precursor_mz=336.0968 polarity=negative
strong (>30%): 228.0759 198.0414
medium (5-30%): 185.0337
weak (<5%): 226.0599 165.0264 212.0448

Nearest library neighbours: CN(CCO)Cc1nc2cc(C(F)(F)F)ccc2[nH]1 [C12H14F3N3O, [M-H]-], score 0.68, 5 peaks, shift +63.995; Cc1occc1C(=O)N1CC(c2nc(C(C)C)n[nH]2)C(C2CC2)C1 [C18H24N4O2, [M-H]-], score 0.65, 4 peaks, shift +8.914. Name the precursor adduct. [M-H]-. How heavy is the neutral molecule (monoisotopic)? 337.1038. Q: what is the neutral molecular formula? C16H14F3N3O2. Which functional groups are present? amide; benzene ring; furan; imidazole; trifluoromethyl. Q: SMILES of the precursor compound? c12cc(C(F)(F)F)ccc1[nH]c(CN(C)C(=O)Cc1ccoc1)n2. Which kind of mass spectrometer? Bruker timsTOF Pro 2. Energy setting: 40 eV. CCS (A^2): 175.6.
